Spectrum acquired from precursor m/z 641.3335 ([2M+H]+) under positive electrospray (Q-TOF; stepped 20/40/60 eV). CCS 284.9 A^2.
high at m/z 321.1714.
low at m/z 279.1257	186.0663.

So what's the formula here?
C19H20N4O
Structure, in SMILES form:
Cc1cc(-n2cncn2)ccc1C(=O)Nc1ccc(C(C)C)cc1
